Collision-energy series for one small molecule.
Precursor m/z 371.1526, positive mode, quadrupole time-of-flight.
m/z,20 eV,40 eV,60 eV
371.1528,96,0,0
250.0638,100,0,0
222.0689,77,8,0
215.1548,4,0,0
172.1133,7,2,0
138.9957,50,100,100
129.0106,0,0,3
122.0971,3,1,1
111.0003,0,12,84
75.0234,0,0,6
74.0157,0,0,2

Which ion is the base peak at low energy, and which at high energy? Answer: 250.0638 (C13H13ClNO2+) and 138.9957 (C7H4ClO+), respectively.
- Selected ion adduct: [M+H]+
- Key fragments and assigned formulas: 250.0638 C13H13ClNO2+, 222.0689 C12H13ClNO+, 138.9957 C7H4ClO+, 111.0003 C6H4Cl+
- What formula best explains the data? C21H23ClN2O2
- In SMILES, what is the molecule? CCc1ccc(NC(=O)C2CCN(C(=O)c3ccc(Cl)cc3)CC2)cc1
